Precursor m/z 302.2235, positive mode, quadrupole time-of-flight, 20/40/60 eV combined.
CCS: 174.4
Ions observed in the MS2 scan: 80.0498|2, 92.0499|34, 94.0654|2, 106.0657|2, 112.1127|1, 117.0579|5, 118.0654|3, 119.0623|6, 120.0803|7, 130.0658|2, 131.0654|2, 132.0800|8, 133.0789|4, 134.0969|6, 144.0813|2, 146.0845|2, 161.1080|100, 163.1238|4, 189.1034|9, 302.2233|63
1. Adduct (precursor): [M+H]+
2. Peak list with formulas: 189.1034 C11H13N2O+, 161.1080 C10H13N2+, 132.0800 C9H10N+, 120.0803 C8H10N+, 92.0499 C6H6N+
3. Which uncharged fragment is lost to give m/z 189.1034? C7H15N
4. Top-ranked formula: C18H27N3O
5. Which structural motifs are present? amide; tertiary amine; pyridine; piperidine
6. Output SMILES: CCC1CCCCN1C(=O)CN(Cc1ccccn1)C1CC1
